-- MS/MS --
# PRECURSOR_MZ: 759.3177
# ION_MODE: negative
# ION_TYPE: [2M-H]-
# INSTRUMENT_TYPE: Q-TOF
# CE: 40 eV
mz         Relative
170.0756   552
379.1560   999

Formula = C16H24N6O3S
Fragments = 170.0756 C7H12N3S-
Smiles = Cc1noc(C2(NC(=O)Nc3nnc(CCC(C)C)s3)CCOCC2)n1
